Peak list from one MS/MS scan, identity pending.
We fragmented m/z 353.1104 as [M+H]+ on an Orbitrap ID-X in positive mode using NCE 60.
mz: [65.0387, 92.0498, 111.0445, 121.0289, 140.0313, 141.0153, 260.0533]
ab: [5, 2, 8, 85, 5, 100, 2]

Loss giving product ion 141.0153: C13H12N2O. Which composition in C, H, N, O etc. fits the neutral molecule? C20H14F2N2O2. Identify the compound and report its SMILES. c1ccccc1NC(=O)c1ccc(NC(=O)c2cc(F)ccc2F)cc1.
